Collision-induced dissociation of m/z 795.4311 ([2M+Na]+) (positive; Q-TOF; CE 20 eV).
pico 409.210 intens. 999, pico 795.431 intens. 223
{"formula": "C22H30N2O4", "fragments": "409.210 C22H30N2NaO4+"}
